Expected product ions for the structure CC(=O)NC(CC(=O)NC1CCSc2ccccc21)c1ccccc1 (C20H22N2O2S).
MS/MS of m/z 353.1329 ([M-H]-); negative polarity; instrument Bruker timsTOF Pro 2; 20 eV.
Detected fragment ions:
(353.1334 100)
(206.0648 55)
(294.0952 23)
(164.0538 21)
(178.0344 19)
(136.0227 18)
(311.1229 13)
(325.1018 13)
CCS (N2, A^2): 185.4
